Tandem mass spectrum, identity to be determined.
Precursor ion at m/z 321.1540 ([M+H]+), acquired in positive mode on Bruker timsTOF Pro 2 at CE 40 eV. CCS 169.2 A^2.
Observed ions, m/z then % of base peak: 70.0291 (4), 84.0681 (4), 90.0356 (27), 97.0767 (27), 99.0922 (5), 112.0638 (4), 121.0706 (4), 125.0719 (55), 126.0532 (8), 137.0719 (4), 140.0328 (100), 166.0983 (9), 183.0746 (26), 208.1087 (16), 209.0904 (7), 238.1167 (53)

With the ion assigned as [M+H]+, the free molecule has mass 321.1540 - 1.0073 = 320.1467.
Candidates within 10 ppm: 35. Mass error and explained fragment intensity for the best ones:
C9H21N8O3P -2.2 ppm, 100%
C13H19F3N4O2 +2.2 ppm, 100%
C11H16N10O2 +3.0 ppm, 100%
C11H24N6OS2 +4.4 ppm, 99%
C15H20N4O4 -5.4 ppm, 100%
Equal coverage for C13H19F3N4O2 and C11H16N10O2 in the MS/MS; the formula we report is C13H19F3N4O2 (+2.2 ppm, RDBE 5).
My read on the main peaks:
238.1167 C9H15F3N3O+, loss of C4H5NO
208.1087 C10H14N3O2+, loss of C3H6F3N
183.0746 C6H10F3N2O+, loss of C7H10N2O
140.0328 C4H5F3NO+, loss of C9H15N3O
97.0767 C5H9N2+, loss of C8H11F3N2O2
Structural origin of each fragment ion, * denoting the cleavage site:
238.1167 *CN1CCN(C(=O)N(C)CC(F)(F)F)CC1
208.1087 *C(=O)N1CCN(Cc2cc(C)on2)CC1
140.0328 *C(=O)N(C)CC(F)(F)F
97.0767 *CN1CCN(*)CC1
With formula C13H19F3N4O2, the structure that explains the spectrum is C1CN(Cc2cc(C)on2)CCN1C(=O)N(C)CC(F)(F)F.
